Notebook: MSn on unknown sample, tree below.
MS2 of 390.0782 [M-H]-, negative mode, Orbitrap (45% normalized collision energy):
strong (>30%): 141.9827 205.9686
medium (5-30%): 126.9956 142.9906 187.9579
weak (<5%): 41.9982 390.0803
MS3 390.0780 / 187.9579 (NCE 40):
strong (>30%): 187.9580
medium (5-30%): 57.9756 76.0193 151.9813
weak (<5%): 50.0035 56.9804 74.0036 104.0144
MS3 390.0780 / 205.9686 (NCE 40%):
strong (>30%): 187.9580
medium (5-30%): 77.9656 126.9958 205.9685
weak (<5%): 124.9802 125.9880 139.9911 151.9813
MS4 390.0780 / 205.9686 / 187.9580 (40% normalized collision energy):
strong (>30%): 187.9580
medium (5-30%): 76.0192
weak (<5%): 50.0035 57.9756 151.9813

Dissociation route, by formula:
C16H21ClNO6S-, minus C10H18O4 gives C6H3ClNO2S-
C16H21ClNO6S-, minus C10H16O3 gives C6H5ClNO3S-, minus H2O gives C6H3ClNO2S-
Deduce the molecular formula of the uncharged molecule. C16H22ClNO6S
In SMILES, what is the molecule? COCC(C)Oc1ccc(Cl)cc1S(=O)(=O)NC(=O)C1CCCOC1
